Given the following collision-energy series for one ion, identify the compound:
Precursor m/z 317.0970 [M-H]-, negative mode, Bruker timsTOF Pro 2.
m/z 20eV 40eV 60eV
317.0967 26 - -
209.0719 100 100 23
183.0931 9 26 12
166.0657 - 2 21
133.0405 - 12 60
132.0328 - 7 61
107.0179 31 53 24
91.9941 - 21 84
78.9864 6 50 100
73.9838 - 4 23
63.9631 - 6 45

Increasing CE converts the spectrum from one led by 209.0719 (C13H9N2O-) to one led by 78.9864 (CH3O2S-).
For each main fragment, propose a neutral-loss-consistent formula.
209.0719 C13H9N2O-, 183.0931 C12H11N2-, 166.0657 C12H8N-, 133.0405 C7H5N2O-, 132.0328 C7H4N2O-, 107.0179 C3H7O2S-, 91.9941 C2H4O2S-, 78.9864 CH3O2S-
Formula:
C16H18N2O3S
Known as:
2-methanesulfonyl-N-[2-(phenylamino)phenyl]propanamide
Canonical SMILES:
CC(C(=O)Nc1ccccc1Nc1ccccc1)S(C)(=O)=O
